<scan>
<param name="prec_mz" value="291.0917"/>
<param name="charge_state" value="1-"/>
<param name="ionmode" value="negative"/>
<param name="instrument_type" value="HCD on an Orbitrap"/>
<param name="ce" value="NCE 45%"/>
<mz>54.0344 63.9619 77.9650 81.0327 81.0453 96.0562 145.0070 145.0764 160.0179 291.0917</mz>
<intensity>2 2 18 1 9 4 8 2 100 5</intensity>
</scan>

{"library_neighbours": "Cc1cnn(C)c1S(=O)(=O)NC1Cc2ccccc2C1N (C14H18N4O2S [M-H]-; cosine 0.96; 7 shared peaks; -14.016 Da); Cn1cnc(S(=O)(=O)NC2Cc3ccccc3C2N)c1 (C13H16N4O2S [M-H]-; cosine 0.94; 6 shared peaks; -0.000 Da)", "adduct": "[M-H]-", "formula": "C13H16N4O2S", "smiles": "Cn1nccc1S(=O)(=O)NC1Cc2ccccc2C1N"}
